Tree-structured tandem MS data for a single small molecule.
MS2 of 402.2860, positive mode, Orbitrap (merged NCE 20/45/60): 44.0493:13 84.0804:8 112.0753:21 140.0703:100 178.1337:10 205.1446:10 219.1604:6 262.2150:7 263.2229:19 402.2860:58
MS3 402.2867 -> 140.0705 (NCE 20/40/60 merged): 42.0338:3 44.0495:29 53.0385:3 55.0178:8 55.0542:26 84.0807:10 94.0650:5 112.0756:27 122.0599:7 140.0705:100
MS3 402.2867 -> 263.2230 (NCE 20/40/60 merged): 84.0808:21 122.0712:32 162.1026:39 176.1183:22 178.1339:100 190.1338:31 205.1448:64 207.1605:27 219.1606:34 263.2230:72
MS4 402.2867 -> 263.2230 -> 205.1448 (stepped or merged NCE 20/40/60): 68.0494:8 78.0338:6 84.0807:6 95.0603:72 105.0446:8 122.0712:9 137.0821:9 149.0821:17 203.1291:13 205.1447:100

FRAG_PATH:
C22H36N5O2+ -(C15H26N4)-> C7H10NO2+
C22H36N5O2+ -(C7H9NO2)-> C15H27N4+ -(C4H10)-> C11H17N4+
{"adduct": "[M+H]+", "formula": "C22H35N5O2", "smiles": "Cc1cc(CN(CC(C)C)C(=O)C2CCN(C)C(=O)C2)nc(N2CCCCC2)n1"}
